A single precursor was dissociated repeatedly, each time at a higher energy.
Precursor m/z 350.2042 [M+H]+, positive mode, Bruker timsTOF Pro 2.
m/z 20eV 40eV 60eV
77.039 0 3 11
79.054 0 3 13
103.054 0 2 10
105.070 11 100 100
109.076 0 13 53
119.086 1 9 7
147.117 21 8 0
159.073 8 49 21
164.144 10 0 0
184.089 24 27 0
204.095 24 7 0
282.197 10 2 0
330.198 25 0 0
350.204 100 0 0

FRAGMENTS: 330.198 C19H25FN3O+, 204.095 C8H12F2N3O+, 184.089 C8H11FN3O+, 159.073 C7H9F2N2+, 147.117 C11H15+, 109.076 C6H9N2+, 79.054 C6H7+, 77.039 C6H5+
FORMULA: C19H25F2N3O
SMILES: Cc1cccc(C(C)(C)CNC(=O)Cc2c(C)nn(C(F)F)c2C)c1
NAME: 2-[1-(difluoromethyl)-3,5-dimethyl-1H-pyrazol-4-yl]-N-[2-methyl-2-(3-methylphenyl)propyl]acetamide
